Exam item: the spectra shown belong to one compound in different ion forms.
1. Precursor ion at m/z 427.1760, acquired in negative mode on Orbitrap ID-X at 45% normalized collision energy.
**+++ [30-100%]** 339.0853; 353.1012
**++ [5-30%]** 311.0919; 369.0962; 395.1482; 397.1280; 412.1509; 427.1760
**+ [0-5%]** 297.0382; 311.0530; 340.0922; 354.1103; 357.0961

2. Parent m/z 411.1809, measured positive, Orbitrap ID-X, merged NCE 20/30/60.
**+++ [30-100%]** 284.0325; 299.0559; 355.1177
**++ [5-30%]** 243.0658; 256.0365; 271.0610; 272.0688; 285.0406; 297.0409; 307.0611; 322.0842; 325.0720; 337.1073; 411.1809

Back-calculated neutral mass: 428.1833 from 427.1760 as [M-H]-, 428.1842 from 411.1809 as [M+H-H2O]+.
- Elemental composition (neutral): C24H28O7
- MS2 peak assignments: from the [M-H]- precursor, 412.1509 C23H24O7-; 397.1280 C22H21O7-; 395.1482 C23H23O6-; 353.1012 C20H17O6-; 339.0853 C19H15O6-
- To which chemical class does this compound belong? Benzopyrans / 1-benzopyrans
- Compound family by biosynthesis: Shikimates and Phenylpropanoids; Xanthones; Plant xanthones
- Name: Garcinone d
- Structure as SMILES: COc1c(O)cc2oc3cc(O)c(CC=C(C)C)c(O)c3c(=O)c2c1CCC(C)(C)O
